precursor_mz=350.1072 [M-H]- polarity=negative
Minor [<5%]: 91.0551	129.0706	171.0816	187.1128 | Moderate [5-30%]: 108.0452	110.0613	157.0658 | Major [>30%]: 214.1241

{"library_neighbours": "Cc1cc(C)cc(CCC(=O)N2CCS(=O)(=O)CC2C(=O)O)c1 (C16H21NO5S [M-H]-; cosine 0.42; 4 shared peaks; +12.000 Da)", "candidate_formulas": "C17H21NO5S (+1.2 ppm), C14H22FNO6S (-2.0 ppm), C18H17N5OS (-2.6 ppm), C11H23F2NO7S (-5.3 ppm); 79 CHNOPSFCl formulas within 10 ppm", "formula": "C17H21NO5S", "fragments": "214.1241 C14H16NO-; 157.0658 C11H9O-; 110.0613 C6H8NO-", "smiles": "O=C(O)C1CS(=O)(=O)CCN1C(=O)CC1CC(c2ccccc2)C1", "instrument": "Bruker timsTOF Pro 2", "collision_energy": "40 eV", "ccs": "185.0"}
